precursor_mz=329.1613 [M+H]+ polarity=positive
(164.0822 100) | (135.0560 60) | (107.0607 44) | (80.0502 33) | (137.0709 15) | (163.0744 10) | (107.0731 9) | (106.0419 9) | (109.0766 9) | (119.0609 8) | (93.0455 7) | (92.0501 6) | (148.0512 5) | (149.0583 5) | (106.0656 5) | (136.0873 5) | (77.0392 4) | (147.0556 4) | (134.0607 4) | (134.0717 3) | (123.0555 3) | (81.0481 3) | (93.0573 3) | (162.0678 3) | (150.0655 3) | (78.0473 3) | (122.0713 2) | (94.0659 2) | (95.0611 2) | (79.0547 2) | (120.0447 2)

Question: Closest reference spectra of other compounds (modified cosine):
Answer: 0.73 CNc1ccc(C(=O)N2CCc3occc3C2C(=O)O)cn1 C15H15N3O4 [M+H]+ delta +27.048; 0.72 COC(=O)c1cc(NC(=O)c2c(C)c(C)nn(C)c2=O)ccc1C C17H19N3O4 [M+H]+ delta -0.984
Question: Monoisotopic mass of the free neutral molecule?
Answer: 328.1535
Question: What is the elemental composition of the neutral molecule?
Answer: C17H20N4O3
Question: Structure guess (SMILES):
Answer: CCOc1ccccc1NC(=O)CN1CCc2n[nH]c(=O)cc2C1
Question: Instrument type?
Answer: Bruker timsTOF Pro 2
Question: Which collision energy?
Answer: 60 eV
Question: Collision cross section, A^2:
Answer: 180.4
